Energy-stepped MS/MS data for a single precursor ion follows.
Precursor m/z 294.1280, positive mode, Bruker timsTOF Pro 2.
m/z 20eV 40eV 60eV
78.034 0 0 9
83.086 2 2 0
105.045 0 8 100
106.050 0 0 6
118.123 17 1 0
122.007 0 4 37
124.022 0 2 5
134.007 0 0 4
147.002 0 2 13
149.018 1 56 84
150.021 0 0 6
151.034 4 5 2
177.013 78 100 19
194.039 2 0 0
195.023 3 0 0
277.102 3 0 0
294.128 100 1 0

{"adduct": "[M+H]+", "fragments": "177.013 C8H5N2OS+; 149.018 C7H5N2S+; 147.002 C7H3N2S+; 118.123 C6H16NO+", "formula": "C14H19N3O2S", "smiles": "CC(C)C(CCO)NC(=O)c1sc2ncccc2c1N"}
